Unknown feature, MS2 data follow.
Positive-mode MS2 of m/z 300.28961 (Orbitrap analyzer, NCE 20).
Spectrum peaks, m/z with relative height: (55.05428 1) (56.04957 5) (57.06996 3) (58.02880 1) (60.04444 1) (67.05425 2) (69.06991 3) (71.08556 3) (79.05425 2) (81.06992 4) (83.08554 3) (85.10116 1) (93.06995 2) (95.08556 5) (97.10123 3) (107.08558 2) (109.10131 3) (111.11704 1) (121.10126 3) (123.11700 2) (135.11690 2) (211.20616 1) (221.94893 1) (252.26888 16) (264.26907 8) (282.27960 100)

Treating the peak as [M+H]+ leaves a neutral of 300.28961 - 1.0073 = 299.2823 Da.
Result: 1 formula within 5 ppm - C18H37NO2, -0.3 ppm, RDBE 1.
Subformula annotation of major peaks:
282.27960 C18H36NO+, loss of water (H2O)
264.26907 C18H34N+, loss of two waters (H4O2); d18:1 sphingoid base
252.26888 C17H34N+, loss of CH4O2
95.08556 C7H11+, loss of C11H27NO2
83.08554 C6H11+, loss of C12H27NO2
81.06992 C6H9+, loss of C12H29NO2
57.06996 C4H9+, loss of C14H29NO2; butyl cation
56.04957 C3H6N+, loss of C15H32O2
Which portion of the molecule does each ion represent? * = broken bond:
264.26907 *CC(N)C(*)C=CCCCCCCCCCCCCC
252.26888 *C(N)C(*)C=CCCCCCCCCCCCCC
95.08556 *C=CCCCCC*
83.08554 *CCCCCC
Solution: sphingosine (C18H37NO2), SMILES CCCCCCCCCCCCCC=CC(O)C(N)CO.
npclassifier: Fatty acids / Sphingolipids
